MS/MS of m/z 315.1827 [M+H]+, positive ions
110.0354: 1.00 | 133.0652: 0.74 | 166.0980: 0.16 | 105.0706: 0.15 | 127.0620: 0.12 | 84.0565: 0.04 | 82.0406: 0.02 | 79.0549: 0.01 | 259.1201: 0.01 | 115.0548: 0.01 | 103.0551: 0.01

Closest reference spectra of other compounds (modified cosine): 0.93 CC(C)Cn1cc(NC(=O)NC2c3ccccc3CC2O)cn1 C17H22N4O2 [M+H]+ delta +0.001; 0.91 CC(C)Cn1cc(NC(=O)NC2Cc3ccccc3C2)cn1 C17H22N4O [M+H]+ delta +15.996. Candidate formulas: C8H24FN8O2P (+3.3 ppm), C17H22N4O2 (+3.7 ppm), C14H26ClF3N2 (+5.6 ppm); 26 CHNOPSFCl formulas within 10 ppm. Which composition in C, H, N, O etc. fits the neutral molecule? C17H22N4O2. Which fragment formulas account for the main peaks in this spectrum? 166.0980 C8H12N3O+; 133.0652 C9H9O+; 110.0354 C4H4N3O+. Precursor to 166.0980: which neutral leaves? C9H11NO. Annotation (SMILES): CC(C)Cn1cc(NC(=O)NC2CCc3c(O)cccc32)cn1. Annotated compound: 1-(4-hydroxy-2,3-dihydro-1H-inden-1-yl)-3-[1-(2-methylpropyl)-1H-pyrazol-4-yl]urea. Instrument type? Bruker timsTOF Pro 2. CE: 40 eV. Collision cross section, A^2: 184.8.
